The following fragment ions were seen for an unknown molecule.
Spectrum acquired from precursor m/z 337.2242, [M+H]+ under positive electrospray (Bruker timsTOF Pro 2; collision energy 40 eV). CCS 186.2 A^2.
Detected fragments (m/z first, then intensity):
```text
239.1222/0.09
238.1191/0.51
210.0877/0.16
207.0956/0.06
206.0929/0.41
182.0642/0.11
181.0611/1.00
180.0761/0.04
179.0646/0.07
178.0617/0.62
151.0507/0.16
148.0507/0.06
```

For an [M+H]+ ion, the uncharged species has mass 337.2242 - 1.0073 = 336.2169 Da.
10 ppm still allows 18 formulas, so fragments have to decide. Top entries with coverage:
C10H28N10OS +0.3 ppm, 87%
C17H28N4O3 +2.3 ppm, 90%
C15H30F2N4S +3.0 ppm, 82%
C12H29ClN8O +4.9 ppm, 88%
Looks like C17H28N4O3 is the answer: fragments fit, +2.3 ppm, RDBE 6.
What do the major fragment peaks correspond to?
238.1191 C11H16N3O3+, loss of C6H13N
210.0877 C9H12N3O3+, loss of C8H17N
206.0929 C10H12N3O2+, loss of C7H17NO
181.0611 C8H9N2O3+, loss of C9H20N2
180.0761 C8H10N3O2+, loss of C9H19NO
178.0617 C8H8N3O2+, loss of C9H21NO
151.0507 C7H7N2O2+, loss of C10H22N2O
148.0507 C7H6N3O+, loss of C10H23NO2
Fragment-to-structure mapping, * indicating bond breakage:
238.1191 *CCCNC(=O)c1ccc(=O)n(CCOC)n1
210.0877 *CNC(=O)c1ccc(=O)n(CCOC)n1
206.0929 *CCCNC(=O)c1ccc(=O)n(CC*)n1
181.0611 *C(=O)c1ccc(=O)n(CCOC)n1
Final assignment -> 1-(2-methoxyethyl)-N-[3-(4-methylpiperidin-1-yl)propyl]-6-oxo-1,6-dihydropyridazine-3-carboxamide, C17H28N4O3, N1(CCCNC(=O)c2ccc(=O)n(CCOC)n2)CCC(C)CC1
